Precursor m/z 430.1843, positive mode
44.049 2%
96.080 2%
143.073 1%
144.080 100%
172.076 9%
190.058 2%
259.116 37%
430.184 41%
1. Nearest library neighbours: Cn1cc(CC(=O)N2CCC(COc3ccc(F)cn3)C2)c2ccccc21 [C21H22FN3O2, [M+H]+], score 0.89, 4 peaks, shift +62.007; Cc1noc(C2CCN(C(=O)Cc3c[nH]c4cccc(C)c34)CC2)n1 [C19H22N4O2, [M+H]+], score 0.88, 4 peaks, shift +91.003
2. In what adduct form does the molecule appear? [M+H]+
3. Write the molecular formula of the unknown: C22H22F3N5O
4. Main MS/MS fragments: 259.116 C11H14F3N4+, 172.076 C11H10NO+, 144.080 C10H10N+
5. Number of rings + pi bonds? 13
6. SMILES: Cn1cc(CC(=O)N2CC3CN(c4nccc(C(F)(F)F)n4)CC3C2)c2ccccc21
7. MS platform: Orbitrap ID-X
8. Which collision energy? stepped or merged NCE 20/30/60
